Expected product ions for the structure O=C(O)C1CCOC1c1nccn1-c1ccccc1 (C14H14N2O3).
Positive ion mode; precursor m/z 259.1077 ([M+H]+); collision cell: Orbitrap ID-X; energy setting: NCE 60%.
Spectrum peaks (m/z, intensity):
BIG PEAKS, 30-100%:
69.0333, 82.0524, 91.0541, 118.0650, 145.0760, 157.0760, 169.0760, 173.0710, 182.0838, 183.0917, 185.1074, 195.0916, 197.1073
MID-SIZE PEAKS, 5-30%:
154.0650, 184.0995, 193.0759
